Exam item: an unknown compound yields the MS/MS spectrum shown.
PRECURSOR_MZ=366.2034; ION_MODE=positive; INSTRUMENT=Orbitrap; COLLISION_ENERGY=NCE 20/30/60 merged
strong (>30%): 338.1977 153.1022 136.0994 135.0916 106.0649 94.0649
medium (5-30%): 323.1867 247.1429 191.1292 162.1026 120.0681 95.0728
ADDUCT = [M+H]+
NEUTRAL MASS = 365.1964
FORMULA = C19H23N7O
RDBE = 12
GROUPS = amide, benzene ring, pyridine
SMILES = Cc1nnnn1C(Cc1ccccc1)C(=O)NCc1cccc(N(C)C)n1
